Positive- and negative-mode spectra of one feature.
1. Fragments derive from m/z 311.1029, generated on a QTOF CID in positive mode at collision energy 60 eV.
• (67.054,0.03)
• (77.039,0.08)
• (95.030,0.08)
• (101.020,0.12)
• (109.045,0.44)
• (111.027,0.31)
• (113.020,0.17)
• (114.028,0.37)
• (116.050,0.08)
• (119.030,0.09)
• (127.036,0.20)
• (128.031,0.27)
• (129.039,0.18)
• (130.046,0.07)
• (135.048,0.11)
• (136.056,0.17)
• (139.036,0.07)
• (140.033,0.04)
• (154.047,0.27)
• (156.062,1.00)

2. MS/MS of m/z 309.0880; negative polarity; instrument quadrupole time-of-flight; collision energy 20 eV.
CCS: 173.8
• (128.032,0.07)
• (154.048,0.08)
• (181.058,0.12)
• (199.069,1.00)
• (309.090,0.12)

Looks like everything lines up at 310.0956 from 311.1029 as [M+H]+; 310.0953 from 309.0880 as [M-H]- neutral.
Formula: C15H16F2N2OS
Fragments: from the [M+H]+ precursor, 156.062 C8H8F2N+; 154.047 C8H6F2N+; 114.028 C6H4F2+; 111.027 C6H7S+; 109.045 C7H6F+
Smiles: CC(Nc1ccc(F)c(F)c1)C(=O)NCCc1cccs1
